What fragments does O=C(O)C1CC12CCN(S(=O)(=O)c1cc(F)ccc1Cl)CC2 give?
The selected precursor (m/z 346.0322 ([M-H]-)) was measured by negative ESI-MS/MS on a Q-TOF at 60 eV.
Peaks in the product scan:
63.963:6 = O2S-
77.966:100 = NO2S-
95.030:6 = C6H4F-
108.026:48
128.992:5 = C6H3ClF-
144.002:43
207.962:4
207.971:3
